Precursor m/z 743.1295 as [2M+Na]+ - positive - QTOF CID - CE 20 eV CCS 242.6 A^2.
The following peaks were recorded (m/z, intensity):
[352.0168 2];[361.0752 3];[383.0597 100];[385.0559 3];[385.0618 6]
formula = C16H13FN4O3S
